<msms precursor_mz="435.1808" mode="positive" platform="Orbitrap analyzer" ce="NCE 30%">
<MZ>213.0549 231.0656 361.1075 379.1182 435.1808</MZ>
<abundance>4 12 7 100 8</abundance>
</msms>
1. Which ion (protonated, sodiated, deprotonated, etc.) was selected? [M+H]+
2. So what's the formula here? C26H26O6
3. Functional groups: phenol, methoxy, benzene ring, prenyl
4. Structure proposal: COc1cc(O)ccc1-c1coc2c(CC=C(C)C)c3c(c(O)c2c1=O)C=CC(C)(C)O3
